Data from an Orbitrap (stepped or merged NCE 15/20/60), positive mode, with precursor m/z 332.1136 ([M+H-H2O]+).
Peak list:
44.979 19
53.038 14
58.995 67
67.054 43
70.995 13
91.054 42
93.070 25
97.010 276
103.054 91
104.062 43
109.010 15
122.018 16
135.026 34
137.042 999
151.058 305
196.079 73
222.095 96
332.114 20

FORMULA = C18H23NO2S2
GROUPS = amide, alcohol, thiophene
SMILES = CC(O)c1ccc(CCNC(=O)C2(c3cccs3)CCCC2)s1
